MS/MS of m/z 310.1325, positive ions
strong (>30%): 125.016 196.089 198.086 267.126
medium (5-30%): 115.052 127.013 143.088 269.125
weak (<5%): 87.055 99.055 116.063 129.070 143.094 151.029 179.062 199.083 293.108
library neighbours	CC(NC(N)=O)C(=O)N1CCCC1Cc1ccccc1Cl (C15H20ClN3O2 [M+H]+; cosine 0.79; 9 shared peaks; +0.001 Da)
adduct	[M+H]+
formula	C15H20ClN3O2
neutral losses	CHNO (isocyanic acid) to 267.126
smiles	O=C(N)N(C)CC(=O)N1CCCC1Cc1ccccc1Cl
instrument	Bruker timsTOF Pro 2
collision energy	20/40/60 eV combined
ccs	165.9
